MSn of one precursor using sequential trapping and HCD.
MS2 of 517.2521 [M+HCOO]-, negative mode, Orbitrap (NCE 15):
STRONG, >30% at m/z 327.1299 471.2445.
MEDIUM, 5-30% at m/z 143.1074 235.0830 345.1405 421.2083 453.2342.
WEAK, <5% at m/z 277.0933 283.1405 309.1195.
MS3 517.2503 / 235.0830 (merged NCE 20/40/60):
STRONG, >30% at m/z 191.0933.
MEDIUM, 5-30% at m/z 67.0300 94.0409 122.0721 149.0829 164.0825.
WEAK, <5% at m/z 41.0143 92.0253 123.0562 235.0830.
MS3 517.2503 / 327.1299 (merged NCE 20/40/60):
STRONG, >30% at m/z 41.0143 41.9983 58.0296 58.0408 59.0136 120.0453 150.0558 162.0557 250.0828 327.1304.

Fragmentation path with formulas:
C22H37N4O10-, minus C12H26O7 gives C10H11N4O3-
Q: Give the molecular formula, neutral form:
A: C21H36N4O8
Q: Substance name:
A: Laninamivir octanoate
Q: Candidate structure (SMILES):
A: CCCCCCCC(=O)OCC(O)C(OC)C1OC(C(=O)O)=CC(N=C(N)N)C1NC(C)=O
